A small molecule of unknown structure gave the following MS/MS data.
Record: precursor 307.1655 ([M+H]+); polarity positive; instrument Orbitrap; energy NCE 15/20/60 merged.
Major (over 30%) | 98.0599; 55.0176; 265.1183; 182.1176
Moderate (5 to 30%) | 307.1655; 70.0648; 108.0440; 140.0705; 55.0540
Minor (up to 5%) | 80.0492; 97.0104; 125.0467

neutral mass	306.1580
precursor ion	C16H23N2O4+
fragments	265.1183 C13H17N2O4+, 182.1176 C10H16NO2+, 140.0705 C7H10NO2+, 108.0440 C6H6NO+, 98.0599 C5H8NO+, 70.0648 C4H8N+, 55.0540 C4H7+, 55.0176 C3H3O+
neutral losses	C3H6 (propene) to 265.1183
formula	C16H22N2O4
rdbe	7
groups	amide, lactam, methoxy, benzene ring
smiles	COc1cc(NC(=O)C2CCCC(=O)N2)ccc1OC(C)C
